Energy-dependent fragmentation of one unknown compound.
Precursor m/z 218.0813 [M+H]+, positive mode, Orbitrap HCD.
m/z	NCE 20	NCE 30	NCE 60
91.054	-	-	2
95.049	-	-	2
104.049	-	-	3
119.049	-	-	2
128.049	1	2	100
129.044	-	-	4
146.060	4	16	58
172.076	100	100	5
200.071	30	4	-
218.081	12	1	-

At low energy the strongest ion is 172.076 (C11H10NO+), but at high energy 128.049 (C9H6N+) outgrows it.
Question: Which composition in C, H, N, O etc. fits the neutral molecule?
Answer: C12H11NO3
Question: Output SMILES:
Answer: CC(C(=O)O)n1ccc2ccccc2c1=O
